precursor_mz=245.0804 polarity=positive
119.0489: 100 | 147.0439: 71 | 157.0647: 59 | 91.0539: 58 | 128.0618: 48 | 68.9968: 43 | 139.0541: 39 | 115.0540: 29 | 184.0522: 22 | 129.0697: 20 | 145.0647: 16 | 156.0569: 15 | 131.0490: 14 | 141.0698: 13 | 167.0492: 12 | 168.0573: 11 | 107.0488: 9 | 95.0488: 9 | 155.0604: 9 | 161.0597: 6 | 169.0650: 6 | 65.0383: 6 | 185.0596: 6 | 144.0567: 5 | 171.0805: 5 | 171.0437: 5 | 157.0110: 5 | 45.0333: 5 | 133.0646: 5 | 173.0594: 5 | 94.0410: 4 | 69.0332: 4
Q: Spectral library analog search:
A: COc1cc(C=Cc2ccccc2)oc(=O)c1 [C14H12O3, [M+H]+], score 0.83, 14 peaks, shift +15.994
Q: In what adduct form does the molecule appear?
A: [M+H]+
Q: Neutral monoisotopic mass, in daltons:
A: 244.0736
Q: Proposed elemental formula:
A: C14H12O4
Q: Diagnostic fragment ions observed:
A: 91.0539 = benzyl/tropylium
Q: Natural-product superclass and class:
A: Shikimates and Phenylpropanoids / Styrylpyrones
Q: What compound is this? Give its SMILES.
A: COc1cc(C=Cc2ccc(O)cc2)oc(=O)c1
Q: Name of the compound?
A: 6-[2-(4-Hydroxyphenyl)ethenyl]-4-methoxypyran-2-one
Q: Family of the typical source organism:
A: Zingiberaceae
Q: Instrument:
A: Orbitrap ID-X
Q: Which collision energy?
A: NCE 60
